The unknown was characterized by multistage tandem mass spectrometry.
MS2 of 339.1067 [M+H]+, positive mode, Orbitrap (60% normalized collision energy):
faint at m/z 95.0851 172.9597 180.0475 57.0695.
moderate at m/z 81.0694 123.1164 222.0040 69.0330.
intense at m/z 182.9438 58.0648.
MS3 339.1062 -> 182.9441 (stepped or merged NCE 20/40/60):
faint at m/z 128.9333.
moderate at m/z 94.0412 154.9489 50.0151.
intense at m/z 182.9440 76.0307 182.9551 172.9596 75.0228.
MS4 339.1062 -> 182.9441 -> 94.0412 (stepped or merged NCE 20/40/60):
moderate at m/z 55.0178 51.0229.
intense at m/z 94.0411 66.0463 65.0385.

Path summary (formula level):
C16H24BrN2O+ -(C9H20N2)-> C7H4BrO+
formula	C16H23BrN2O
smiles	c1c(Br)cccc1C(=O)NC1CC(C)(C)NC(C)(C)C1
